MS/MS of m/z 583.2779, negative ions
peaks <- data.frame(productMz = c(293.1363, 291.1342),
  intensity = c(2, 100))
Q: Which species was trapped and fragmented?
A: [2M-H]-
Q: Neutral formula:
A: C15H20N2O4
Q: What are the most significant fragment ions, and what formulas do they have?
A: 291.1342 C15H19N2O4-
Q: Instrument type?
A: Bruker timsTOF Pro 2
Q: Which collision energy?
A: 20 eV
Q: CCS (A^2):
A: 232.2
